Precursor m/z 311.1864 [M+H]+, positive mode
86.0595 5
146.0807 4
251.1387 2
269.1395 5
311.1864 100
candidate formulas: C18H30S2 (+0.7 ppm), C18H22N4O (-0.8 ppm), C10H26N6O3S (+1.3 ppm), C15H31FOS2 (-2.9 ppm), C15H28F2O2S (+4.2 ppm); 12 CHNOPSFCl formulas within 5 ppm
formula: C18H22N4O
fragments: 269.1395 C15H17N4O+
neutral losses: C3H6 (propene) to 269.1395
groups: methoxy; benzene ring; pyrazole; pyrimidine
smiles: COc1ccccc1-c1c(C)nn2c(NC(C)C)cc(C)nc12
instrument: Orbitrap ID-X
collision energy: NCE 20
